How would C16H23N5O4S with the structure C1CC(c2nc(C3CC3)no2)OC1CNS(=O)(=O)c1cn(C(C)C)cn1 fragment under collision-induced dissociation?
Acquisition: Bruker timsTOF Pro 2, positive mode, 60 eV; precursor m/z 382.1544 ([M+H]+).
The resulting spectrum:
80.0504 <18>
82.0660 <9>
83.0503 <5>
87.0022 <11>
99.0019 <6>
99.0689 <6>
109.0769 <13>
114.9968 <9>
130.9918 <100>
148.0181 <5>
149.0016 <7>
173.0387 <35>
CCS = 186.9
